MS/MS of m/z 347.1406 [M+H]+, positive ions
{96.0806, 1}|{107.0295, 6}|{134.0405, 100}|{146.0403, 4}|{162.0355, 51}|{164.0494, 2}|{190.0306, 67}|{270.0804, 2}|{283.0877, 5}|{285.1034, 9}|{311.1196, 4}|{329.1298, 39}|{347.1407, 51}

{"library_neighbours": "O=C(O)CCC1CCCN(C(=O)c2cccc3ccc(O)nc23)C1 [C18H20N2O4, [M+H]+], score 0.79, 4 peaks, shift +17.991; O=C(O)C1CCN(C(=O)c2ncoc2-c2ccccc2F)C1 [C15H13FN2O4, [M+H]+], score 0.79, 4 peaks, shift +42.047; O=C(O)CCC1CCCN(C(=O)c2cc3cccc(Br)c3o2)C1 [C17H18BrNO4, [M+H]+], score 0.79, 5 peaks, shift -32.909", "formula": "C18H19FN2O4", "rdbe": "10", "groups": "carboxylic acid; amide; benzene ring; pyridine; piperidine; aryl fluoride", "smiles": "O=C(O)CCC1CCCN(C(=O)c2cc(=O)[nH]c3cc(F)ccc23)C1", "name": "3-[1-(7-fluoro-2-oxo-1,2-dihydroquinoline-4-carbonyl)piperidin-3-yl]propanoic acid", "instrument": "Bruker timsTOF Pro 2", "collision_energy": "20/40/60 eV combined", "ccs": "175.3"}
